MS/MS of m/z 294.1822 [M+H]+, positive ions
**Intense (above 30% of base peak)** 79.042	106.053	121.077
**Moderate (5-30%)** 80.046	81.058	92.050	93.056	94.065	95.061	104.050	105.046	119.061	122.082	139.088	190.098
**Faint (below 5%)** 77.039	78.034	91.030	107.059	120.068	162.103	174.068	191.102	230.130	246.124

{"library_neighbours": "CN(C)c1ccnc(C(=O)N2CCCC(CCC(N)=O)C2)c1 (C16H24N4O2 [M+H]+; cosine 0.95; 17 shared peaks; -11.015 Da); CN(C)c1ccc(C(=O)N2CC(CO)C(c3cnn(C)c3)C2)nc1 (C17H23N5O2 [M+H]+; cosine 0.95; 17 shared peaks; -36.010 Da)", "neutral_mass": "293.1739", "candidate_formulas": "C12H24FN3O4 (-0.5 ppm), C8H23N9OS (+1.0 ppm), C15H23N3O3 (+3.3 ppm), C9H24N7O2P (+6.9 ppm), C10H21F2N7O (-9.0 ppm); 14 CHNOPSFCl formulas within 10 ppm", "formula": "C15H23N3O3", "precursor_ion": "C15H24N3O3+", "fragments": "190.098 C10H12N3O+; 121.077 C7H9N2+; 106.053 C6H6N2+; 105.046 C6H5N2+; 94.065 C6H8N+; 92.050 C6H6N+; 81.058 C5H7N+; 79.042 C5H5N+", "groups": "amide; methoxy; pyridine; pyrrolidine", "smiles": "c1c(N(C)C)ccnc1C(=O)N1CC(OC)CC1COC", "instrument": "Bruker timsTOF Pro 2", "collision_energy": "60 eV", "ccs": "169.1"}
